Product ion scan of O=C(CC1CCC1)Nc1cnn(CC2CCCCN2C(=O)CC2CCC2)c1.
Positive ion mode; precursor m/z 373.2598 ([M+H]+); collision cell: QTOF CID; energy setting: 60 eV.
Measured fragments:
peak_list <- data.frame(Mz = c(69.0700, 70.0651, 81.0699, 98.0966, 166.1232, 194.1547),
  intensity = c(2, 3, 4, 61, 100, 75))
CCS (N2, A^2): 193.7
